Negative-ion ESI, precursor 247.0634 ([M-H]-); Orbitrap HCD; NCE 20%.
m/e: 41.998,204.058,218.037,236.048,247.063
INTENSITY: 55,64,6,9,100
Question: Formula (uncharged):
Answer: C13H13ClN2O
Question: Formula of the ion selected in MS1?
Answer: C13H12ClN2O-
Question: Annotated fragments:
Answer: 218.037 C12H9ClNO-, 204.058 C12H11ClN-, 41.998 CNO-
Question: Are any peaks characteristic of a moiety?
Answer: 41.998 = cyanate
Question: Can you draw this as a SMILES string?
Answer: NC(=O)C1CCCc2c1[nH]c1ccc(Cl)cc21
